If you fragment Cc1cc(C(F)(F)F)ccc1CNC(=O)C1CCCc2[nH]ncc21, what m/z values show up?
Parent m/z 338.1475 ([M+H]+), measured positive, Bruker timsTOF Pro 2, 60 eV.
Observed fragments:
77.039,8 [C6H5+]
94.066,18 [C6H8N+]
104.062,8
109.045,10
121.076,75 [C7H9N2+]
123.061,16 [C8H8F+]
127.036,20 [C7H5F2+]
133.045,99 [C9H6F+]
153.051,32 [C9H7F2+]
173.057,100 [C9H8F3+]
Ion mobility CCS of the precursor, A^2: 185.4
